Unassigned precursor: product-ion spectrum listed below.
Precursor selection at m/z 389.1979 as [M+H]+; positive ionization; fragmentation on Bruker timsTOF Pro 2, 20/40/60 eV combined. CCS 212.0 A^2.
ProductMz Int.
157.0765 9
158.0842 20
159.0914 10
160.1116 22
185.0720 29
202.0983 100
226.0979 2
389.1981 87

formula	C23H24N4O2
smiles	Cc1ccc(N2CCCC(NC(=O)c3ccc4nc5n(c4c3)CCC5)C2=O)cc1
